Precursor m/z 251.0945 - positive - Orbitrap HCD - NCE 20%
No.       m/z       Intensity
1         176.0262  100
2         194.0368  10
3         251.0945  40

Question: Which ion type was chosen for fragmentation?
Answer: [M+H]+
Question: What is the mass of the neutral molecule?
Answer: 250.0873
Question: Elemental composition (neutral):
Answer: C13H15ClN2O
Question: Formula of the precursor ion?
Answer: C13H16ClN2O+
Question: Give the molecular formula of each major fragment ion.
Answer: 176.0262 C10H7ClN+
Question: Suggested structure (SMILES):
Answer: CC(O)CNCc1ccc(Cl)c2cccnc12
